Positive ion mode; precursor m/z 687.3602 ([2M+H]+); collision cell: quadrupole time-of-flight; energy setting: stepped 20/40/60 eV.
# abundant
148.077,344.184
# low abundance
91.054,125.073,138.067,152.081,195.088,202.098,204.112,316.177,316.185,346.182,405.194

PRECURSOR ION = C32H43N14O4+
FRAGMENTS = 344.184 C16H22N7O2+; 148.077 C9H10NO+
FORMULA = C16H21N7O2
SMILES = CN(C)c1ccc(C(=O)N2CCN(C(=O)Cn3cnnn3)CC2)cc1
NAME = 1-{4-[4-(dimethylamino)benzoyl]piperazin-1-yl}-2-(1H-1,2,3,4-tetrazol-1-yl)ethan-1-one
